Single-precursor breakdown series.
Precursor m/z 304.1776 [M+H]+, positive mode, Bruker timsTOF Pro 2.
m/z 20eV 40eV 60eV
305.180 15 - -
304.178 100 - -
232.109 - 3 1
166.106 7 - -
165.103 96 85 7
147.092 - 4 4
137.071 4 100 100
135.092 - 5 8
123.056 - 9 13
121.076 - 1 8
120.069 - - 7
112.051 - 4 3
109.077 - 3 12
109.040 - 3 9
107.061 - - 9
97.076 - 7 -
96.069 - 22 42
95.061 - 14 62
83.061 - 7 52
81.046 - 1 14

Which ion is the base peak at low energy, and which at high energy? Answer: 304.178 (C15H22N5O2+) and 137.071 (C7H9N2O+), respectively.
1. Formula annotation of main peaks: 165.103 C9H13N2O+; 137.071 C7H9N2O+; 123.056 C6H7N2O+; 109.077 C6H9N2+; 96.069 C5H8N2+; 95.061 C5H7N2+; 83.061 C4H7N2+; 81.046 C4H5N2+
2. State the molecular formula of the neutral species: C15H21N5O2
3. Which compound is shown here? 6-ethoxy-N-[(2S,3S)-2-(1-methyl-1H-imidazol-2-yl)oxan-3-yl]pyrimidin-4-amine
4. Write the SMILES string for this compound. CCOc1cc(NC2CCCOC2c2nccn2C)ncn1
